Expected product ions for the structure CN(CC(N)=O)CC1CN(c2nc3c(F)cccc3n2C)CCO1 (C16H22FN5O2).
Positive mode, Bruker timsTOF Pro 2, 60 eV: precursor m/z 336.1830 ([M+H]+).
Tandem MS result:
124.056=7, 131.061=6 <C8H7N2+>, 136.045=7 <C7H5FN2+>, 137.051=17 <C7H6FN2+>, 149.051=18 <C8H6FN2+>
150.059=47 <C8H7FN2+>, 151.063=37, 163.066=7 <C9H8FN2+>, 164.067=15, 165.078=13
166.078=8 <C8H9FN3+>, 176.062=28 <C9H7FN3+>, 177.072=17, 178.078=11 <C9H9FN3+>, 189.071=7
190.077=15 <C10H9FN3+>, 192.093=100 <C10H11FN3+>, 202.078=25 <C11H9FN3+>, 204.093=16 <C11H11FN3+>, 248.120=12 <C13H15FN3O+>
